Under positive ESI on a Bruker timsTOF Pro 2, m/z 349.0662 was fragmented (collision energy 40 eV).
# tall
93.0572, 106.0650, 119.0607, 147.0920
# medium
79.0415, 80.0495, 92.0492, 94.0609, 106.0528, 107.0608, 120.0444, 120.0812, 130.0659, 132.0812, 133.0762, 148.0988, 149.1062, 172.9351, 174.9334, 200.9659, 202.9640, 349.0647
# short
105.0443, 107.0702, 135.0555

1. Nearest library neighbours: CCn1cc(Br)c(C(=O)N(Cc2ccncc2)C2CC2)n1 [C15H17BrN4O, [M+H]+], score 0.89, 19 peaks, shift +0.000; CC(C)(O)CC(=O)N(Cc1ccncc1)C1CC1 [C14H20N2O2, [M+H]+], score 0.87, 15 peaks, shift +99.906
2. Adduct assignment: [M+H]+
3. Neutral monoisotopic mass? 348.0586
4. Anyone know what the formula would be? C15H17BrN4O
5. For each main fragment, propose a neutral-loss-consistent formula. 147.0920 C9H11N2+; 119.0607 C7H7N2+; 93.0572 C6H7N+
6. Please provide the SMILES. CCn1ncc(Br)c1C(=O)N(Cc1ccncc1)C1CC1
7. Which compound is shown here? 4-bromo-N-cyclopropyl-1-ethyl-N-[(pyridin-4-yl)methyl]-1H-pyrazole-5-carboxamide
